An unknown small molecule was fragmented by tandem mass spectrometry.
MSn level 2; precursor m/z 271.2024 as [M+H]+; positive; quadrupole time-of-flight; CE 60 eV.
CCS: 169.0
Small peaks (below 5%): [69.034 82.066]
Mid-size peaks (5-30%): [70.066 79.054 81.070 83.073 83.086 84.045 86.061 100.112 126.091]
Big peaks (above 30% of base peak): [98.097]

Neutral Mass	270.1943
Formula	C14H26N2O3
Name	propan-2-yl 4-[(azepane-1-carbonyl)amino]butanoate
Smiles	CC(C)OC(=O)CCCNC(=O)N1CCCCCC1
